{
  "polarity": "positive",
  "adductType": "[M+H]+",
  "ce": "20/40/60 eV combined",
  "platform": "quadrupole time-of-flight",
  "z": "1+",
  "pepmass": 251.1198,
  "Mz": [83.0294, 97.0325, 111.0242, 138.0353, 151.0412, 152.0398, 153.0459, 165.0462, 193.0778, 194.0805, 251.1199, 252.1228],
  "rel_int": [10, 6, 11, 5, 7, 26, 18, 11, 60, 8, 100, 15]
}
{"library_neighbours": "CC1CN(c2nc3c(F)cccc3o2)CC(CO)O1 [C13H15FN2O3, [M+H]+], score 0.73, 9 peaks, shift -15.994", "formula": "C13H15FN2O2", "smiles": "CC1CN(c2nc3cc(F)ccc3o2)C(C)CO1"}
